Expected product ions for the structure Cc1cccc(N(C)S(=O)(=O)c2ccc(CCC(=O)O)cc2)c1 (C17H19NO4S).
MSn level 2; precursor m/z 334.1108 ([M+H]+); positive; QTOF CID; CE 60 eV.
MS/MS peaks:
91.0554; 7 <C7H7+> | 93.0707; 3 <C7H9+> | 106.0658; 7 <C7H8N+> | 120.0814; 100 <C8H10N+>
121.0888; 44 <C8H11N+>
Collision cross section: 165.9
